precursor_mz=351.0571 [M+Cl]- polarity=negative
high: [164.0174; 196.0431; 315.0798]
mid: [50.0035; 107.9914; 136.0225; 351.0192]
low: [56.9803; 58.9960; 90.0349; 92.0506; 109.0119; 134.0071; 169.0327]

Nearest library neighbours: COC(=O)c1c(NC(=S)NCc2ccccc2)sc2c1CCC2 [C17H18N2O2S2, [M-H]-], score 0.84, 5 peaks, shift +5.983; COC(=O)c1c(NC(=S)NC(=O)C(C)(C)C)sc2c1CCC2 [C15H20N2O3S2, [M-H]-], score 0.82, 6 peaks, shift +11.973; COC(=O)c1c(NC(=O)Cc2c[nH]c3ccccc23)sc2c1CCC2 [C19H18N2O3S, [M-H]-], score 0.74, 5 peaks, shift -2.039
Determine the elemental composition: C16H16N2O3S
What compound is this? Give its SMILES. COC(=O)c1c(NC(=O)Nc2ccccc2)sc2c1CCC2
Instrument: Orbitrap ID-X, MSn scans merged into one pseudo-MS2
Which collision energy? NCE 15/20/40/60 merged
